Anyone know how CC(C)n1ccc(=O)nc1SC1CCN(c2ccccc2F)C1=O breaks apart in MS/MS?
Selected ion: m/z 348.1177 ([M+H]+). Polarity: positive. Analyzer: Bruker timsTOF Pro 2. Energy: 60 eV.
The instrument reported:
77.0398 / 0.11
95.0295 / 0.12 "C6H4F+"
108.0455 / 0.18
111.9863 / 0.12
122.0418 / 0.44
124.0566 / 1.00 "C7H7FN+"
125.0179 / 0.07
130.0659 / 0.07
135.0509 / 0.14
150.0722 / 0.09 "C9H9FN+"
167.0279 / 0.18
178.0669 / 0.07 "C10H9FNO+"
